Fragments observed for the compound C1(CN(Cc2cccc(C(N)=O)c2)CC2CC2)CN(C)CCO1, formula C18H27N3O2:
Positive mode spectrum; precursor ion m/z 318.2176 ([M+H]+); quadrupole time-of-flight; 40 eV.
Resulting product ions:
88.0765 (9) [C4H10NO+]  100.0765 (11) [C5H10NO+]  106.0664 (9) [C7H8N+]  114.0921 (19) [C6H12NO+]  119.0498 (5) [C8H7O+]  134.0607 (100) [C8H8NO+]  163.0874 (6) [C9H11N2O+]  264.1719 (5) [C14H22N3O2+]
Ion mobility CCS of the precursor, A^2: 174.2
